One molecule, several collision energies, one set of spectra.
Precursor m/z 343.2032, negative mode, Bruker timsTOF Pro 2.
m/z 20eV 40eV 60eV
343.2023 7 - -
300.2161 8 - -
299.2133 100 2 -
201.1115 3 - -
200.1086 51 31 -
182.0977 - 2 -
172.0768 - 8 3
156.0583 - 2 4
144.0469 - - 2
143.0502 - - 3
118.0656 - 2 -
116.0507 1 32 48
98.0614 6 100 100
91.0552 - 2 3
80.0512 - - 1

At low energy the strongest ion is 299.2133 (C19H27N2O-), but at high energy 98.0614 (C5H8NO-) outgrows it.
1. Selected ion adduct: [M-H]-
2. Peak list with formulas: 299.2133 C19H27N2O-, 200.1086 C13H14NO-, 116.0507 C8H6N-, 98.0614 C5H8NO-
3. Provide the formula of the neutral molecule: C20H28N2O3
4. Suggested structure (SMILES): CC1CCCCN1Cc1ccccc1CNC(=O)C1(C(=O)O)CCC1
